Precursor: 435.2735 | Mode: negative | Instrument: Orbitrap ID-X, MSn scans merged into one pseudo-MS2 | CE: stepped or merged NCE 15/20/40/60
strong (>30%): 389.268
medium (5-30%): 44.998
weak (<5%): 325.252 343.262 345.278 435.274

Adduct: [M+HCOO]-
Neutral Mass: 390.2770
Candidate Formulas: C25H39FS (-0.9 ppm), C18H39N4O3P (-1.7 ppm), C20H42N2OS2 (+3.7 ppm), C24H38O4 (-4.4 ppm), C25H36F2O (+4.8 ppm); 11 CHNOPSFCl formulas within 5 ppm
Formula: C24H38O4
Fragments: 389.268 C24H37O4-, 44.998 CHO2-
Class: Bile acids, alcohols and derivatives
Smiles: CC(CCC(=O)O)C1CCC2C3CCC4CC(O)CCC4(C)C3CC(=O)C12C
Name: 12-Ketolithocholic acid
